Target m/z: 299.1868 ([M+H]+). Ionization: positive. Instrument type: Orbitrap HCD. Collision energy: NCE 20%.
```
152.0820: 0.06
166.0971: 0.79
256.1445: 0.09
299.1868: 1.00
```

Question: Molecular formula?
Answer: C17H22N4O
Question: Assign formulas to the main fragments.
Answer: 256.1445 C15H18N3O+; 166.0971 C8H12N3O+; 152.0820 C7H10N3O+
Question: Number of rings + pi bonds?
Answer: 9
Question: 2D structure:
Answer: c1ccccc1CC1CN(C(=O)c2cc(C)[nH]n2)CCN1C
